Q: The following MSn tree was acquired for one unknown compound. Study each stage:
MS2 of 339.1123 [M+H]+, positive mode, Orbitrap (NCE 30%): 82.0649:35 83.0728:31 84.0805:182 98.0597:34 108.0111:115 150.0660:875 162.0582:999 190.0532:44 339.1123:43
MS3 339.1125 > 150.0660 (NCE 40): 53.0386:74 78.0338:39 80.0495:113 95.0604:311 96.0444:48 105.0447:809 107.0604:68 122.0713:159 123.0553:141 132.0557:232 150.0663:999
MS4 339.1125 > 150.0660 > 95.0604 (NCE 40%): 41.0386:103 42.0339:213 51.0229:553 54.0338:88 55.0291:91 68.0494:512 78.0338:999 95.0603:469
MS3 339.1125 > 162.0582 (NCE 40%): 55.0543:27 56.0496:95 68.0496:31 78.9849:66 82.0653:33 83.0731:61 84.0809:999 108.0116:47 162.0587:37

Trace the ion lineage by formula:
C14H19N4O4S+ -(C7H11NO3S)-> C7H8N3O+ -(C2HNO)-> C5H7N2+
C14H19N4O4S+ -(C8H7N3O2)-> C6H12NO2S+
Formula: C14H18N4O4S
Smiles: O=S(C)(=O)N1CCC(c2nc(-c3ccc(C)[nH]c3=O)no2)CC1
